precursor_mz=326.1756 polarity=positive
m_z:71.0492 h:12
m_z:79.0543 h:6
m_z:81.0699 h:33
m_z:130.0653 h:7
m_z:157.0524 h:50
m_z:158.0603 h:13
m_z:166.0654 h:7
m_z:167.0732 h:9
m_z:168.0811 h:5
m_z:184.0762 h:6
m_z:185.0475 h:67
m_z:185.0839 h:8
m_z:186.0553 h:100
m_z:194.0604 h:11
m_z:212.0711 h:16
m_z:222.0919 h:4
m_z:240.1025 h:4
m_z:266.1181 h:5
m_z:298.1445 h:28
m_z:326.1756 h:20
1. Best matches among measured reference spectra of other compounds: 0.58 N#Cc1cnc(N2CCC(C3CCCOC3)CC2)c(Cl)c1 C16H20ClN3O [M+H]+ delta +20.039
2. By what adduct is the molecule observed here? [M+H]+
3. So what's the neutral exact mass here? 325.1678
4. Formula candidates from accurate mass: C12H25ClFN5O2 (+0.7 ppm), C11H25FN5O3P (+1.3 ppm), C20H23NO3 (+1.6 ppm), C17H24FNO4 (-1.9 ppm), C18H25F2NS (+2.3 ppm); 14 CHNOPSFCl formulas within 5 ppm
5. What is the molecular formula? C20H23NO3
6. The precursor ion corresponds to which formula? C20H24NO3+
7. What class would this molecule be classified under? Quinolones and derivatives
8. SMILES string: COC1CCC(C(=O)c2ccc3nc4c(cc3c2)CCCO4)CC1
9. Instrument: Orbitrap ID-X
10. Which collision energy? NCE 60%
